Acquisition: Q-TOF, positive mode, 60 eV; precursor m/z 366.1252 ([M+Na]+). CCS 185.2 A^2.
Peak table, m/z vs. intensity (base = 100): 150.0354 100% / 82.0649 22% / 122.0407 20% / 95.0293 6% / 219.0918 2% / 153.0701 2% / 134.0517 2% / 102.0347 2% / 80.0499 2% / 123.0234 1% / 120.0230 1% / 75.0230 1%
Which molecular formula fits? C18H21N3O2S. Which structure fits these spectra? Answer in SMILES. O=C(CNC(=O)NC1CC1)NC(Cc1ccccc1)c1cccs1. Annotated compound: 2-[(cyclopropylcarbamoyl)amino]-N-[2-phenyl-1-(thiophen-2-yl)ethyl]acetamide.
